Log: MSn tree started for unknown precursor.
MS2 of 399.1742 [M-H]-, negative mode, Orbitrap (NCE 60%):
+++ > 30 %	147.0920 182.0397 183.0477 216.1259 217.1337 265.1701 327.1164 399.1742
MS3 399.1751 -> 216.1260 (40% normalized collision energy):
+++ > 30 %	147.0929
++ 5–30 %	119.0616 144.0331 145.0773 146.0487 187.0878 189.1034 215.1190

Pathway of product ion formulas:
C22H27N2O3S- -(C9H11O2S)-> C13H16N2O-
State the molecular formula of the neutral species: C22H28N2O3S
Can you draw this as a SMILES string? c1(NS(=O)(=O)c2cc(C)c(C)cc2C)ccc2c(c1)N(C(=O)C(C)C)CCC2
